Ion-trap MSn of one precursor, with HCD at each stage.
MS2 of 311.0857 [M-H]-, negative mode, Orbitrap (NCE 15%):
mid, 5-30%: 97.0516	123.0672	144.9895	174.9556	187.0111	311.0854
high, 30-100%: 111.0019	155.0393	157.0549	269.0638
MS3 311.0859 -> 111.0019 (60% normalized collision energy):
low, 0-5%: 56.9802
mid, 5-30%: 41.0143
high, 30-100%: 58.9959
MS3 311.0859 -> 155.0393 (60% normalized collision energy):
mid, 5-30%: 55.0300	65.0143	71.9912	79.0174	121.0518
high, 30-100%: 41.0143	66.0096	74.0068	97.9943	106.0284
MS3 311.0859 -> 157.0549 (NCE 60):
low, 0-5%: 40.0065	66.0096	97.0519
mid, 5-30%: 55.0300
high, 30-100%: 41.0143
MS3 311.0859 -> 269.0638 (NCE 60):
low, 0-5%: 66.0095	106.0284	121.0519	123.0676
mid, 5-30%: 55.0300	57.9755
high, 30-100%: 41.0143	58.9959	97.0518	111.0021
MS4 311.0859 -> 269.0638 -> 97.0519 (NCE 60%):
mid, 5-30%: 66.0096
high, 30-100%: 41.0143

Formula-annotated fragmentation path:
C10H15N8S2- -(C6H12N6S)-> C4H3N2S-
C10H15N8S2- -(C5H8N4S)-> C5H7N4S-
C10H15N8S2- -(C5H6N4S)-> C5H9N4S-
C10H15N8S2- -(CH2N2)-> C9H13N6S2- -(C6H8N2S2)-> C3H5N4-
Which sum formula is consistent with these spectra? C10H16N8S2
Structure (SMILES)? CN=C(NC#N)NCCSCc1csc(N=C(N)N)n1
Identify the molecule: Tiotidine
